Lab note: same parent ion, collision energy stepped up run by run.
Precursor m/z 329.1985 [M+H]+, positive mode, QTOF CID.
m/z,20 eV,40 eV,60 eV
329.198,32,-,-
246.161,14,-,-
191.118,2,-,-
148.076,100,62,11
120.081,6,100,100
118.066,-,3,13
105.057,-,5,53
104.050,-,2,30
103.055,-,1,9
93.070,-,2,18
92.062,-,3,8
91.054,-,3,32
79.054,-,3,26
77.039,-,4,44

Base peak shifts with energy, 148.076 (C9H10NO+) first, then 120.081 (C8H10N+) at the top of the ramp.
What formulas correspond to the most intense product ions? 246.161 C14H20N3O+, 148.076 C9H10NO+, 120.081 C8H10N+, 118.066 C8H8N+, 105.057 C7H7N+, 104.050 C7H6N+, 91.054 C7H7+, 79.054 C6H7+. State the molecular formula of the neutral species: C18H24N4O2. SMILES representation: Cc1cc(CN2CCN(C(=O)c3cccc(N(C)C)c3)CC2)no1.
